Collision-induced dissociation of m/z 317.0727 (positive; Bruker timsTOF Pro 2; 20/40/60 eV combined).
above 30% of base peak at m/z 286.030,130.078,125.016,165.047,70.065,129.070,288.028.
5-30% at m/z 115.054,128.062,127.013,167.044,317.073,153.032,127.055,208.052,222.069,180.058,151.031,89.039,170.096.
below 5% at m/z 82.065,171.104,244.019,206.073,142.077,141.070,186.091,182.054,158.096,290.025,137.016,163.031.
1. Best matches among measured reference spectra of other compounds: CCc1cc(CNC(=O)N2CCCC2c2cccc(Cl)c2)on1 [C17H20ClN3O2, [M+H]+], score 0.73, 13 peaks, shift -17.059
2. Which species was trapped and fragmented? [M+H]+
3. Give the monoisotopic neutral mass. 316.0648
4. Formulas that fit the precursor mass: C10H11F2N6O2P (+1.6 ppm), C13H17ClN2O3S (+1.8 ppm), C8H11F3N4O6 (+7.5 ppm); 77 CHNOPSFCl formulas within 10 ppm
5. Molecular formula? C13H17ClN2O3S
6. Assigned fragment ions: 286.030 C12H13ClNO3S+; 130.078 C10H10+; 125.016 C7H6Cl+
7. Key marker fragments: 125.016 = chlorobenzyl; 70.065 = pyrrolinium (proline/pyrrolidine immonium)
8. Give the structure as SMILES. CNS(=O)(=O)CC(=O)N1CCCC1c1ccccc1Cl
